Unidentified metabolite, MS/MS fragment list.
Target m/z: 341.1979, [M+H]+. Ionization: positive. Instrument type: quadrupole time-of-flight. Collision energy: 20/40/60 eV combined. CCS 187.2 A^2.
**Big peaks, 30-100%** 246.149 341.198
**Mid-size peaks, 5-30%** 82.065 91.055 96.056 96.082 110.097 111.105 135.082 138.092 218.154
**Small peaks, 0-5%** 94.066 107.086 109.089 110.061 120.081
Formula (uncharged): C19H24N4O2. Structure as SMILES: C(CN1CCC(C(=O)Nc2ncccn2)CC1)Oc1cccc(C)c1. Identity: 1-[2-(3-methylphenoxy)ethyl]-N-(pyrimidin-2-yl)piperidine-4-carboxamide.
